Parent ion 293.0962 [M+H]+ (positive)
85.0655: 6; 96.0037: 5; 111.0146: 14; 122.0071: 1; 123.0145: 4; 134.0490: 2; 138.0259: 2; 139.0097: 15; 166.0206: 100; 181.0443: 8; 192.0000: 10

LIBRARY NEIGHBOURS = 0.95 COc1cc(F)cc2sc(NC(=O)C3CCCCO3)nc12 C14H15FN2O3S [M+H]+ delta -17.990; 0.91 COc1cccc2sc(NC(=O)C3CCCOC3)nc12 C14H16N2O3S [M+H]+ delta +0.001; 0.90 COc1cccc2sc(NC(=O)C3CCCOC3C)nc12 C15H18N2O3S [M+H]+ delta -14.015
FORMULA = C14H16N2O3S
GROUPS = amide; methoxy; benzene ring; thiazole
SMILES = COc1cccc2sc(NC(=O)C3CCCCO3)nc12
INSTRUMENT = Bruker timsTOF Pro 2
COLLISION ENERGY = 60 eV
CCS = 166.9
